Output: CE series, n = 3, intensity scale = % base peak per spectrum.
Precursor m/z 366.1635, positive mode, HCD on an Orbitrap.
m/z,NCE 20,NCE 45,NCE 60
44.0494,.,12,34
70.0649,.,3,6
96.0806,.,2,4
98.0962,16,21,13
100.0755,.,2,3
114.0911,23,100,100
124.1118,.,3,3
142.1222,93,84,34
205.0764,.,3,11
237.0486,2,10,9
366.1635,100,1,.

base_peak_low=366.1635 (C21H24N3OS+); base_peak_high=114.0911 (C6H12NO+)
1. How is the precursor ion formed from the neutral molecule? [M+H]+
2. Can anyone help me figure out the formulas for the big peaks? 237.0486 C14H9N2S+; 205.0764 C14H9N2+; 142.1222 C8H16NO+; 114.0911 C6H12NO+; 98.0962 C6H12N+; 44.0494 C2H6N+
3. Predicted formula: C21H23N3OS
4. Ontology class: Phenothiazines
5. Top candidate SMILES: N#Cc1ccc2c(c1)N(CCCN1CCC(O)CC1)c1ccccc1S2
6. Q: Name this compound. periciazine
